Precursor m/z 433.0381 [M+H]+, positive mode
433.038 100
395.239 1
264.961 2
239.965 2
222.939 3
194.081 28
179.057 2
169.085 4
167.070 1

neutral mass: 432.0321
formula: C19H17BrN2O5
precursor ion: C19H18BrN2O5+
smiles: COc1cc(OC)c(C=NNC(=O)c2cc3cc(Br)ccc3o2)c(OC)c1
instrument: Orbitrap ID-X
collision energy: NCE 20%
